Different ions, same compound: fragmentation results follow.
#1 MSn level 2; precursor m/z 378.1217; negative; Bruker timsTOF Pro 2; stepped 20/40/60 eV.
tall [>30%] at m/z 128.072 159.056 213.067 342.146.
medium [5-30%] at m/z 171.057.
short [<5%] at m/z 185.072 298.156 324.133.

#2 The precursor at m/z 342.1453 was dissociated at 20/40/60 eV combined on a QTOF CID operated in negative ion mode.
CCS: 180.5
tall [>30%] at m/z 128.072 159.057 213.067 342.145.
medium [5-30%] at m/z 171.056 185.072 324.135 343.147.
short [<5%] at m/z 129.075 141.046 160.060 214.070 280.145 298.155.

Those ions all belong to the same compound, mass 343.1523 from 378.1217 as [M+Cl]-, 343.1526 from 342.1453 as [M-H]-.
1. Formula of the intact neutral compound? C18H21N3O4
2. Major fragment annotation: from the [M-H]- precursor, 324.135 C18H18N3O3-; 213.067 C12H9N2O2-; 171.056 C10H7N2O-; 159.057 C9H7N2O-; 128.072 C6H10NO2-
3. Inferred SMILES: O=C(CCCc1nc2ccccc2c(=O)[nH]1)NC1(C(=O)O)CCCC1
